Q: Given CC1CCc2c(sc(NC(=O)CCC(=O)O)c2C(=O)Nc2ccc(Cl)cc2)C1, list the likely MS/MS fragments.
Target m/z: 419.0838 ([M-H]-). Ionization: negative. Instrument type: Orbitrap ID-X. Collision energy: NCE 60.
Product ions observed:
#mz | rel_int
55.018 | 17
99.008 | 66
126.011 | 62
139.058 | 70
150.001 | 13
165.036 | 8
165.060 | 26
166.068 | 70
192.047 | 39
222.094 | 12
243.031 | 21
248.073 | 15
257.047 | 100
258.067 | 15
285.078 | 75
